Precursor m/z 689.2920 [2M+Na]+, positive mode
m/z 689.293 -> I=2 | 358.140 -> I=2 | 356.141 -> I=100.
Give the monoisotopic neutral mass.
333.1511
Molecular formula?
C17H23N3O2S
Identify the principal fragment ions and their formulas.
356.141 C17H23N3NaO2S+
Instrument:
Bruker timsTOF Pro 2
Collision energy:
stepped 20/40/60 eV
Collision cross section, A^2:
261.3
